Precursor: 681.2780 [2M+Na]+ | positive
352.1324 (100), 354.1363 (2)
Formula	C16H21F2NO4
Instrument	Bruker timsTOF Pro 2
Collision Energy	20 eV
Ccs	261.0
